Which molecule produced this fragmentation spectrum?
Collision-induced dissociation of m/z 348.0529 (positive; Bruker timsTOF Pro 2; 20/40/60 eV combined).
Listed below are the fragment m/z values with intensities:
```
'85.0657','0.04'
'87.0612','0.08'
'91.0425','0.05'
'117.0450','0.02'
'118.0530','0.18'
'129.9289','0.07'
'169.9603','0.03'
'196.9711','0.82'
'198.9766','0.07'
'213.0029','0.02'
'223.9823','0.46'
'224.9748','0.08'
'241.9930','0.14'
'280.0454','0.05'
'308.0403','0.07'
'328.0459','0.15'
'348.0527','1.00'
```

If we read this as [M+H]+, the neutral should be 348.0529 - 1.0073 = 347.0456 Da.
Allowing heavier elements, C13H16BrF2N3O fits at +3.3 ppm (RDBE 6).
Fragment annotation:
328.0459 C13H16BrFN3O+, loss of hydrogen fluoride (FH)
308.0403 C13H15BrN3O+, loss of F2H2
241.9930 C8H9BrN3O+, loss of C5H8F2
223.9823 C8H7BrN3+, loss of C5H10F2O
196.9711 C7H6BrN2+, loss of C6H11F2NO
118.0530 C7H6N2+, loss of C6H11BrF2NO
87.0612 C5H8F+, loss of C8H9BrFN3O
We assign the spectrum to 5-bromo-2-cyclopropyl-N-(3,3-difluoro-2-methylbutan-2-yl)pyrimidine-4-carboxamide, formula C13H16BrF2N3O, SMILES CC(F)(F)C(C)(C)NC(=O)c1nc(C2CC2)ncc1Br.
